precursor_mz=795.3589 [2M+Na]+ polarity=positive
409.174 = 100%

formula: C21H26N2O5
rdbe: 10
instrument: Bruker timsTOF Pro 2
collision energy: 20 eV
ccs: 275.4
